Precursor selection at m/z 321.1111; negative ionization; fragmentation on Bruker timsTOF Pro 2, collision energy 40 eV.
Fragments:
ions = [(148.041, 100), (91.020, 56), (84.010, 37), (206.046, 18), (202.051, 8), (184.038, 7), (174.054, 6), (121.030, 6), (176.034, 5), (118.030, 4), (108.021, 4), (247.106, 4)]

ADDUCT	[M-H]-
FORMULA	C15H18N2O6
SMILES	CN(CC(=O)O)C1CN(C(=O)c2cccc3c2OCO3)CC1O
